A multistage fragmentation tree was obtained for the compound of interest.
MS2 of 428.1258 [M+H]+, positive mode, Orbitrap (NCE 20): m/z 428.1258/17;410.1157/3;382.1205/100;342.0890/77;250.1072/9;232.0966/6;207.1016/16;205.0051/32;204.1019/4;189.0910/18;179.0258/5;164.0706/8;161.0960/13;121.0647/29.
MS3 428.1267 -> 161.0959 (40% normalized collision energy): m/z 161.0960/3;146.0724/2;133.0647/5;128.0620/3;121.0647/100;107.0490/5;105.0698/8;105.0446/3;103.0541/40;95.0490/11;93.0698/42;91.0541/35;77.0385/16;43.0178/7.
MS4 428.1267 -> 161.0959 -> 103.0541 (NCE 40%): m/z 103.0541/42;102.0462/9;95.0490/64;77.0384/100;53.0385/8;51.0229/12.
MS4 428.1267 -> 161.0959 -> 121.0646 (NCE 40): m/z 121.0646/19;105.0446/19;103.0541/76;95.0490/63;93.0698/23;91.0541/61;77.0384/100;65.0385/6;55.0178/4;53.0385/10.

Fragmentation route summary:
C23H23ClNO5+ -(C12H10ClNO4)-> C11H13O+ -(C3H6O)-> C8H7+
C23H23ClNO5+ -(C12H10ClNO4)-> C11H13O+ -(C3H4)-> C8H9O+
Q: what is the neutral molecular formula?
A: C23H22ClNO5
Q: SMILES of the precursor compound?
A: CC(C)(Oc1ccc(CCNC(=O)c2ccc(-c3ccc(Cl)cc3)o2)cc1)C(=O)O
